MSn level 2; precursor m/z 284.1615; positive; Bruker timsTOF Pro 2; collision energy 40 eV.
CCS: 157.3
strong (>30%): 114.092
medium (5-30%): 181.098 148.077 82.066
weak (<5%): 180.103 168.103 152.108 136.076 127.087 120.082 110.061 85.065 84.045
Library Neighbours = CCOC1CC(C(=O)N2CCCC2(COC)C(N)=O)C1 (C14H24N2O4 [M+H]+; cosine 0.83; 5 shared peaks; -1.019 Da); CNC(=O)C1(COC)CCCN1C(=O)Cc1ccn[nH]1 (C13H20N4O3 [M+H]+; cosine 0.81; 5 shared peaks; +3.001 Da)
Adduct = [M+H]+
Neutral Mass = 283.1532
Formula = C13H21N3O4
Groups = amide; methoxy; pyrrolidine
Smiles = COCC1(C(N)=O)CCCN1C(=O)C1CN(C(C)=O)C1
Name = 1-(1-acetylazetidine-3-carbonyl)-2-(methoxymethyl)pyrrolidine-2-carboxamide
